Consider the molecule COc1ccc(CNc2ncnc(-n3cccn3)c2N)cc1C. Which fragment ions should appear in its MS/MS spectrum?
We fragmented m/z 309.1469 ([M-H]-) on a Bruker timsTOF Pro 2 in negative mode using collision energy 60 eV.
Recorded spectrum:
- 92.025[202] C4H2N3-
- 93.021[162]
- 107.036[970] C4H3N4-
- 132.045[232] C8H6NO-
- 134.048[1000]
- 144.032[227]
- 146.048[435]
- 173.058[203] C7H5N6-
